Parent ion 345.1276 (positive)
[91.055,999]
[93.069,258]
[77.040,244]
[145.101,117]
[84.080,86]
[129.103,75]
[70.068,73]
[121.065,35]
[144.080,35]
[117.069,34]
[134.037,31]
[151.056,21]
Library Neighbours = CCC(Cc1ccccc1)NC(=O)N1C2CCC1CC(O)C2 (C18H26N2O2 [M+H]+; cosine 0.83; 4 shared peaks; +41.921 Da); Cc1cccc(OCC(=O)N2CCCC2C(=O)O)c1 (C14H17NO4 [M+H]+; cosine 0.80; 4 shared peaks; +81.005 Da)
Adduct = [M+H]+
Neutral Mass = 344.1195
Formula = C18H20N2O3S
Fragments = 93.069 C7H9+, 91.055 C7H7+, 77.040 C6H5+
Groups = amide, benzene ring, thiophene
Smiles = CC(NC(=O)c1cccs1)c1ccc(OCC(=O)NC2CC2)cc1
Name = N-(1-{4-[(cyclopropylcarbamoyl)methoxy]phenyl}ethyl)thiophene-2-carboxamide
Instrument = Bruker timsTOF Pro 2
Collision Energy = 60 eV
Ccs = 188.1
